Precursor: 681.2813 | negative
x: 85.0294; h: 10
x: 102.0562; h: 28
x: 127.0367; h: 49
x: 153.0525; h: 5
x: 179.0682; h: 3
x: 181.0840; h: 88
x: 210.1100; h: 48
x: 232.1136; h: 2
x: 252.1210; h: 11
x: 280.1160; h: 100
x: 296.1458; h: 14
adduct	[2M-H]-
formula	C17H21F2NO4
fragments	280.1160 C15H16F2NO2-, 252.1210 C14H16F2NO-, 210.1100 C12H14F2N-, 181.0840 C11H11F2-, 153.0525 C9H7F2-, 127.0367 C7H5F2-, 102.0562 C4H8NO2-, 85.0294 C4H5O2-
groups	carboxylic acid, amide, methoxy, benzene ring, piperidine, aryl fluoride
smiles	COC(C)(C(=O)O)C(=O)N1CCC(Cc2ccc(F)c(F)c2)CC1
name	3-{4-[(3,4-difluorophenyl)methyl]piperidin-1-yl}-2-methoxy-2-methyl-3-oxopropanoic acid
instrument	Bruker timsTOF Pro 2
collision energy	60 eV
ccs	245.6
